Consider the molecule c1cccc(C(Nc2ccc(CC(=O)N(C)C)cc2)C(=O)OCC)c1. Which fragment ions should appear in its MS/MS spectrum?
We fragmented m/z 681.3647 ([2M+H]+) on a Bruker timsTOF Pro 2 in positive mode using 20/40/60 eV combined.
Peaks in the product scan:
91.055 9
106.065 23
107.049 7
135.045 13
163.076 12
178.112 7
180.081 30
194.096 8
267.150 92
268.132 12
295.144 8
341.186 100
